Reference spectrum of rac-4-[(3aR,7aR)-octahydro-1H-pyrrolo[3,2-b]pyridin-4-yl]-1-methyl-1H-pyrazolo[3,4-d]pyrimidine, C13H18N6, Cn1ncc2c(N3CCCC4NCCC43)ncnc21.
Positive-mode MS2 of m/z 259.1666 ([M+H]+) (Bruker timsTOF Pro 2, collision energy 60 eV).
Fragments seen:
#Peak m/z	Abund
82.066	0.15
110.097	0.26
133.052	1.00
150.079	0.16
161.083	0.12
162.078	0.13
187.085	0.14
202.109	0.15
Collision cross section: 156.9
